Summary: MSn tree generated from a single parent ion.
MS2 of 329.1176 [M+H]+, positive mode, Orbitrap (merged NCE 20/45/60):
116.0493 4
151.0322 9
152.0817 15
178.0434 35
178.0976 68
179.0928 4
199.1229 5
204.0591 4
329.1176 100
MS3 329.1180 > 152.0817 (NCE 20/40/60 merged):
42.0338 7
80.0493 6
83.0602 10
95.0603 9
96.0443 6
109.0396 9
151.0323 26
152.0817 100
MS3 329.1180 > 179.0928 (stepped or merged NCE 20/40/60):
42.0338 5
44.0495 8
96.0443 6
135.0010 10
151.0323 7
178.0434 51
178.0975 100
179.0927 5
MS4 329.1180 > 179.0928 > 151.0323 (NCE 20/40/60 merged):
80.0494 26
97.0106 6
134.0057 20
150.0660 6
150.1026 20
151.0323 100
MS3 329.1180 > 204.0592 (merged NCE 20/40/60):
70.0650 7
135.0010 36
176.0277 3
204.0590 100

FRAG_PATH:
C15H17N6OS+ -(C8H7N3S)-> C7H10N3O+
C15H17N6OS+ -(C7H6N2S)-> C8H11N4O+
C15H17N6OS+ -(C5H7N3O)-> C10H10N3S+
{"formula": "C15H16N6OS", "smiles": "COc1ccnc(N2CCN(c3ncnc4ccsc34)CC2)n1"}
